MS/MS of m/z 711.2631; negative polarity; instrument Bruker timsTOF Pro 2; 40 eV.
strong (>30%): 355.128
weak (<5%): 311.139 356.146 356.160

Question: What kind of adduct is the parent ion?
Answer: [2M-H]-
Question: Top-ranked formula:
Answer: C17H19F3N2O3
Question: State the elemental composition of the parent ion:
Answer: C34H37F6N4O6-
